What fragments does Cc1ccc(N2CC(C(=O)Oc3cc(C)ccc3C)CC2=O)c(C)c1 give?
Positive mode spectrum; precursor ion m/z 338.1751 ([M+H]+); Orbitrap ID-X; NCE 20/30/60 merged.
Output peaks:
30-100%:
134.096 [C9H12N+], 188.107 [C12H14NO+], 338.175 [C21H24NO3+]
5-30%:
105.070 [C8H9+], 123.080 [C8H11O+], 146.060 [C9H8NO+], 216.102 [C13H14NO2+]
0-5%:
107.085 [C8H11+], 122.060, 132.080 [C9H10N+], 145.088 [C10H11N+], 160.076 [C10H10NO+], 160.112 [C11H14N+]
